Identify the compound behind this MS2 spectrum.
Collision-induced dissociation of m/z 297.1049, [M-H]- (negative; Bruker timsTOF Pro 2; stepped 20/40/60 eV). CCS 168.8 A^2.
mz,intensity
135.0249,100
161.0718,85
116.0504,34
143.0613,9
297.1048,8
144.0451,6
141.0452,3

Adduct [M-H]- -> M = 297.1049 + 1.0073 = 298.1122 Da
37 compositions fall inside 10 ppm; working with C17H15FN2O2 (+1.4 ppm; RDBE 11).
Assign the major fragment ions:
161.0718 C9H9N2O-, loss of C8H5FO
144.0451 C9H6NO-, loss of C8H8FNO
143.0613 C9H7N2-, loss of C8H7FO2
135.0249 C8H4FO-, loss of C9H10N2O
116.0504 C8H6N-, loss of C9H8FNO2
Fragment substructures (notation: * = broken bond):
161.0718 *N1c2ccccc2CC1C(N)=O
135.0249 *C(=O)Cc1ccc(F)cc1
116.0504 *C1Cc2ccccc2N1*
What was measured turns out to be NC(=O)C1Cc2ccccc2N1C(=O)Cc1ccc(F)cc1, i.e. C17H15FN2O2.
